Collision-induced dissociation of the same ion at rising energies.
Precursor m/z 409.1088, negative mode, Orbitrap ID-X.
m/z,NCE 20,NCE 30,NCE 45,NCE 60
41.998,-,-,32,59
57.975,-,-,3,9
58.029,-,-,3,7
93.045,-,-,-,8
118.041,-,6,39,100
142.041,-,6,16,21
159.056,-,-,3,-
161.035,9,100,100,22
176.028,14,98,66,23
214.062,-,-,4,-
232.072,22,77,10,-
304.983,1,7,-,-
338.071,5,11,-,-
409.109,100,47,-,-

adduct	[M-H]-
fragments	338.071 C16H12N5O2S-, 232.072 C11H10N3O3-, 176.028 C8H6N3S-, 161.035 C8H5N2O2-, 41.998 CNO-
formula	C19H18N6O3S
smiles	NC(=O)CCNC(=O)c1ccc(NC(=O)c2csc(Nc3ccccn3)n2)cc1
